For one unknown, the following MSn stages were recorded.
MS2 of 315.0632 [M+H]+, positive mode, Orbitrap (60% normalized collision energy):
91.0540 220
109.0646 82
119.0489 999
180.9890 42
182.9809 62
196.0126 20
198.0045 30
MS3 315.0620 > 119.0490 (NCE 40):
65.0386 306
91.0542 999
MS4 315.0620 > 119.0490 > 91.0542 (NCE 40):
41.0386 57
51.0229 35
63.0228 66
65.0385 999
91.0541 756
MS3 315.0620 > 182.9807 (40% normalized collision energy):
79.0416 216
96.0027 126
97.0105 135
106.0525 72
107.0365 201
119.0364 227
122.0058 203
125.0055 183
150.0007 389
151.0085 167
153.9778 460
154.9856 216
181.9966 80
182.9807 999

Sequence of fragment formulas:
C16H15N2OS2+ -(C8H8N2S2)-> C8H7O+ -(CO)-> C7H7+
formula: C16H14N2OS2
smiles: CSc1nc2ccc(NC(=O)c3ccccc3C)cc2s1
name: 2-methyl-N-[2-(methylsulfanyl)-1,3-benzothiazol-6-yl]benzamide
